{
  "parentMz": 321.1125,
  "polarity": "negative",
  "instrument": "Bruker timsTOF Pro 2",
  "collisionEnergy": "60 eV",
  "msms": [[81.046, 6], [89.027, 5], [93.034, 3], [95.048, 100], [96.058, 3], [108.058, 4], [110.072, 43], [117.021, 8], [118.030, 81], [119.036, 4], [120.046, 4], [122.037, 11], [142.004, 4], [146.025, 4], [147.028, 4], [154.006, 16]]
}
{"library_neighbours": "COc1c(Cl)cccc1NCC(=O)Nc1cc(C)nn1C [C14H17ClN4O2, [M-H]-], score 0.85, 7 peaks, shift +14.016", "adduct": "[M-H]-", "formula": "C15H19ClN4O2", "smiles": "CCOc1c(Cl)cccc1NCC(=O)Nc1cc(C)nn1C", "name": "2-[(3-chloro-2-ethoxyphenyl)amino]-N-(1,3-dimethyl-1H-pyrazol-5-yl)acetamide"}
